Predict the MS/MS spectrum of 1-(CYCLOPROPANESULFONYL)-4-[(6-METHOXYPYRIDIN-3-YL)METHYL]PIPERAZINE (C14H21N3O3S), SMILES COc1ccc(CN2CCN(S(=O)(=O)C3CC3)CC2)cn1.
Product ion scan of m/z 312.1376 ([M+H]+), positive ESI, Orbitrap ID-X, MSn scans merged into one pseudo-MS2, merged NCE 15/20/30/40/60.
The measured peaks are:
#m/z	height
42.034	18.0
51.023	5.2
52.031	3.5
53.038	50.1
65.038	5.6
67.054	10.2
79.018	2.4
93.057	4.0
94.065	25.9
96.044	2.9
122.060	100.0
124.075	3.3
312.137	15.8
